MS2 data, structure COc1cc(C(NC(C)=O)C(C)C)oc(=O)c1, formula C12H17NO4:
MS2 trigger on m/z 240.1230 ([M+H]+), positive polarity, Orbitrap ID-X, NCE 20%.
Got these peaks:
# Big peaks (above 30% of base peak)
198.1126
# Mid-size peaks (5-30%)
125.0233, 137.0961, 156.0655, 181.0862
# Small peaks (below 5%)
152.1069, 198.0773
